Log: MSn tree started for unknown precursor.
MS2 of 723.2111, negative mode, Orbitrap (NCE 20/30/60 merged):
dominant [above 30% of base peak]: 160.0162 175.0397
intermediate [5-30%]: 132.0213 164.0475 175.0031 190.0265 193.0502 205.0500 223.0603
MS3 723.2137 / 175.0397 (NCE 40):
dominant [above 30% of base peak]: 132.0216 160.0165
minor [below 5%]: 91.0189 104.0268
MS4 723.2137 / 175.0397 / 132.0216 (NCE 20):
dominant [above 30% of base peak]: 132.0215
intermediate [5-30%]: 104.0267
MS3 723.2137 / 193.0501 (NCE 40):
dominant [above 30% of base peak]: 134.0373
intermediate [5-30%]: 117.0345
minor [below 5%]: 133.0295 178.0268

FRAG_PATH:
C33H39O18-, minus C23H32O15 gives C10H7O3-, minus C2H3O gives C8H4O2-
C33H39O18-, minus C23H30O14 gives C10H9O4-
adduct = [M-H]-
formula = C33H40O18
name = 1-Sinapoyl-2-feruloylgentiobiose
smiles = c1cc(O)c(OC)cc1C=CC(=O)OC1C(OC(=O)C=Cc2cc(OC)c(O)c(OC)c2)OC(COC2OC(CO)C(O)C(O)C2O)C(O)C1O
